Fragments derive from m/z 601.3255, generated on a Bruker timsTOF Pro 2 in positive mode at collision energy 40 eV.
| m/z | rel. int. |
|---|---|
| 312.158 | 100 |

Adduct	[2M+Na]+
Formula	C17H23NO3
Rdbe	7
